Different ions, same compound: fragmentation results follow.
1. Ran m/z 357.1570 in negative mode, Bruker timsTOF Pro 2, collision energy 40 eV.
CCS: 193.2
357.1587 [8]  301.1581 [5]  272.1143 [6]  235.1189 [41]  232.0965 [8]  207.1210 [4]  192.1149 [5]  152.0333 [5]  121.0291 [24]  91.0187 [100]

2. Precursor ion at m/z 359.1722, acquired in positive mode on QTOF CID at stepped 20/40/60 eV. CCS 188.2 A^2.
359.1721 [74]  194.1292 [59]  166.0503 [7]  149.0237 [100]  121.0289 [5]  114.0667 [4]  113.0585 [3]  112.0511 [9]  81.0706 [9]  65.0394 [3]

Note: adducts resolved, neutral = 358.1643 from 357.1570 as [M-H]-; 358.1649 from 359.1722 as [M+H]+.
Formula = C18H22N4O4
Fragments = from the [M-H]- precursor, 192.1149 C10H14N3O-; 121.0291 C7H5O2-; 91.0187 C6H3O-
Smiles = Cn1c(CC2CCCCC2NC(=O)c2cccc3c2OCO3)n[nH]c1=O
